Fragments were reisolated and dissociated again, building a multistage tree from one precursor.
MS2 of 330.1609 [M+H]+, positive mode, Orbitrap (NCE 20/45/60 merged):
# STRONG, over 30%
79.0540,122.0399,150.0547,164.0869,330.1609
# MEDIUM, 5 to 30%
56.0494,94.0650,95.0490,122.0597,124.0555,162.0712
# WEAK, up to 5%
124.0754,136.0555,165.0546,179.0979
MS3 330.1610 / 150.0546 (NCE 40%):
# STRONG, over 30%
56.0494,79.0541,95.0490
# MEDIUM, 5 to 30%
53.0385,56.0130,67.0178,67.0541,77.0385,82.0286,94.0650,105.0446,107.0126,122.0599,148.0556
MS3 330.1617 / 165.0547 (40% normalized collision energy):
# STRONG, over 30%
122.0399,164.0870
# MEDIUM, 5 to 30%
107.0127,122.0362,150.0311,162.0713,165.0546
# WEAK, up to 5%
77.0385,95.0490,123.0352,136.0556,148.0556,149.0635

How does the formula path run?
C18H21FN3O2+, minus C10H13FN2 gives C8H8NO2+
Q: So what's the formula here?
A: C18H20FN3O2
Q: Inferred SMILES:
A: CCc1cc(C(=O)NC2CCN(c3ccccc3F)C2)cc(=O)[nH]1
